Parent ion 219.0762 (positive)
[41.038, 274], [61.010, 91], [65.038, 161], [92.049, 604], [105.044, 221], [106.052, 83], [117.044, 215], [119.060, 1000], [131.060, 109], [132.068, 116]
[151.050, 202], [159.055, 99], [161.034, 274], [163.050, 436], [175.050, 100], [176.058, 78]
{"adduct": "[M+H]+", "formula": "C11H10N2O3", "fragments": "163.050 C8H7N2O2+; 161.034 C8H5N2O2+; 151.050 C7H7N2O2+; 132.068 C8H8N2+; 119.060 C7H7N2+; 117.044 C7H5N2+; 105.044 C6H5N2+; 41.038 C3H5+", "smiles": "O=C(O)c1ccc2[nH]c(=O)n(C3CC3)c2c1", "instrument": "Orbitrap ID-X", "collision_energy": "NCE 60%"}
